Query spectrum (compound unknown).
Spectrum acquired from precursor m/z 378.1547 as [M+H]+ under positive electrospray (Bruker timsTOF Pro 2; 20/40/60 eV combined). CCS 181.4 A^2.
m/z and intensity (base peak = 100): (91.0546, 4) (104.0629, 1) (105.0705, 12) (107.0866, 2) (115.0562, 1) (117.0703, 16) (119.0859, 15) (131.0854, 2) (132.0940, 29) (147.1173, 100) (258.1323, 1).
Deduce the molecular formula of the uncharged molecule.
C20H24FNO3S
Annotation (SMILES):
c1cc(CS(=O)(=O)C(C)C(=O)Nc2ccccc2F)ccc1C(C)(C)C
Molecule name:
2-[(4-tert-butylphenyl)methanesulfonyl]-N-(2-fluorophenyl)propanamide
